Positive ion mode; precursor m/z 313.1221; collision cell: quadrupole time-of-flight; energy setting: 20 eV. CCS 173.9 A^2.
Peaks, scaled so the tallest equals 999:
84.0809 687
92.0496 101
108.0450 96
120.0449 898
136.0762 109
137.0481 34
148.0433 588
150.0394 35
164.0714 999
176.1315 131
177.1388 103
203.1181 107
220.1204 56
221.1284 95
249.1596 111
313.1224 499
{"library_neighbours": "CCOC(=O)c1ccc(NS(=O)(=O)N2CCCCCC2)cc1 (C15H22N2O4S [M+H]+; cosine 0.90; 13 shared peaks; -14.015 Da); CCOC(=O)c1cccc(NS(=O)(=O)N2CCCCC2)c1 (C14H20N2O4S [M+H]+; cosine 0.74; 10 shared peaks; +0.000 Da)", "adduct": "[M+H]+", "formula": "C14H20N2O4S", "fragments": "164.0714 C9H10NO2+, 120.0449 C7H6NO+, 84.0809 C5H10N+", "diagnostic_ions": "84.0809 = tetrahydropyridinium (piperidine type)", "smiles": "C(=O)(OCC)c1ccc(NS(=O)(=O)N2CCCCC2)cc1"}
